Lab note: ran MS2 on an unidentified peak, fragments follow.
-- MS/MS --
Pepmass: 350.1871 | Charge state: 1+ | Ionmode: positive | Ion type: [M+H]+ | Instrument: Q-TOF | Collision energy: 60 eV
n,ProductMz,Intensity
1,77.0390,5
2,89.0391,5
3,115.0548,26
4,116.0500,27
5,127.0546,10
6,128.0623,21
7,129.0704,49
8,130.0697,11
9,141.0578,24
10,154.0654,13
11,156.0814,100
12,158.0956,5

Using [M+H]+, the arithmetic 350.1871 - 1.0073 gives 349.1798 Da for M.
Taking C21H23N3O2 from the 39 candidates at 10 ppm (+2.3 ppm error, RDBE 12).
Can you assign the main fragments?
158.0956 C11H12N+, loss of C10H12N2O2
156.0814 C11H10N+, loss of C10H14N2O2
154.0654 C11H8N+, loss of C10H16N2O2
141.0578 C10H7N+, loss of C11H17N2O2
127.0546 C10H7+, loss of C11H17N3O2
116.0500 C8H6N+, loss of C13H18N2O2
89.0391 C7H5+, loss of C14H19N3O2
77.0390 C6H5+, loss of C15H19N3O2; phenyl
Cleavage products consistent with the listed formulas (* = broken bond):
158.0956 *c1cc2cc(C)ccc2nc1C
156.0814 *c1cc2cc(C)ccc2nc1C
154.0654 *c1cc2cc(C)ccc2nc1C
116.0500 *Cc1ncc(C)c(*)c1C
Thus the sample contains N-[(4-methoxy-3,5-dimethylpyridin-2-yl)methyl]-2,6-dimethylquinoline-3-carboxamide (C21H23N3O2), drawn as c1cc2nc(C)c(C(=O)NCc3ncc(C)c(OC)c3C)cc2cc1C.
